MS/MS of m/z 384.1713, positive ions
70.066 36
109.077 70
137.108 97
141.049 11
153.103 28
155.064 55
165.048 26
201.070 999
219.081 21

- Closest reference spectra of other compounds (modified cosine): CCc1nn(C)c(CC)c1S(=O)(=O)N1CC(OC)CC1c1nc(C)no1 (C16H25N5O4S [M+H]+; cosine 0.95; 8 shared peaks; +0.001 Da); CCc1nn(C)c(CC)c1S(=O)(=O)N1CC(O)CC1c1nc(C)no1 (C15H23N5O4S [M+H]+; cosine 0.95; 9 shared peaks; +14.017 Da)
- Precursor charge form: [M+H]+
- From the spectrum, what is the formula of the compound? C16H25N5O4S
- Substructure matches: alcohol; sulfonamide; pyrrolidine; pyrazole
- Best-matching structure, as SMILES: n1c(CC)c(S(=O)(=O)N2CC(O)CC2c2nc(CC)no2)c(CC)n1C
- MS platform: Bruker timsTOF Pro 2
- Collision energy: 40 eV
- Collision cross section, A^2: 181.8
